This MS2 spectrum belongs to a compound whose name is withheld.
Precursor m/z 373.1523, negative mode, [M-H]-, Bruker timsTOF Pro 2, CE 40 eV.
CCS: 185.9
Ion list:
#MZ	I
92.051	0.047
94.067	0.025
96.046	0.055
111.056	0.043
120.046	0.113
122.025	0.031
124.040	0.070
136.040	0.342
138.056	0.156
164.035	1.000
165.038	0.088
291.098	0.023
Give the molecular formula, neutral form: C18H22N4O5
Predicted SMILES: Cc1cc(O)cc(=O)n1CC(=O)N1CCOC(C)C1c1nc(C2CC2)no1
